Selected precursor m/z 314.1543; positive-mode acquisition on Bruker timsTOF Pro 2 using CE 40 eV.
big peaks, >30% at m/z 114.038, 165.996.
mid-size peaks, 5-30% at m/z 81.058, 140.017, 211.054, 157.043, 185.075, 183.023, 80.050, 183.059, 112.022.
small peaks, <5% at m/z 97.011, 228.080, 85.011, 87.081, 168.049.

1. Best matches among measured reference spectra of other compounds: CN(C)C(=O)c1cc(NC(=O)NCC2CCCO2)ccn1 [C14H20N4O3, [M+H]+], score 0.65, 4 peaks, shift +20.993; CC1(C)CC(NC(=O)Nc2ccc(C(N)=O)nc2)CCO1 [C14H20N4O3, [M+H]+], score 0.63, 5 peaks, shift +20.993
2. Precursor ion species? [M+H]+
3. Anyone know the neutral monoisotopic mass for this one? 313.1460
4. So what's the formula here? C14H23N3O3S
5. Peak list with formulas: 165.996 C7H4NO2S+, 114.038 C5H8NS+, 81.058 C5H7N+
6. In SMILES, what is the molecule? CCNC(=O)c1cc(NC(=O)NC(C)(CC)CO)c(C)s1
